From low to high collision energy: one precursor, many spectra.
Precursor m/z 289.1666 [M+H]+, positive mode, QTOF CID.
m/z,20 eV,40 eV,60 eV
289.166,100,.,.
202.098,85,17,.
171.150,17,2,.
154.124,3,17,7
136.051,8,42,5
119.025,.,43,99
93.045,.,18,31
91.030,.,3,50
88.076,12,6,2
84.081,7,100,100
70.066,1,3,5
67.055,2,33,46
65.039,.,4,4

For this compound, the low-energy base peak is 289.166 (C15H21N4O2+) and the high-energy base peak is 84.081 (C5H10N+).
Assign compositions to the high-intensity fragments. 202.098 C11H12N3O+; 171.150 C9H19N2O+; 154.124 C9H16NO+; 136.051 C6H6N3O+; 119.025 C6H3N2O+; 93.045 C5H5N2+; 91.030 C5H3N2+; 88.076 C4H10NO+
What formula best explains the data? C15H20N4O2
Structure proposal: N#Cc1ccc(C(=O)NC2CCCC2N2CCC(O)C2)[nH]1
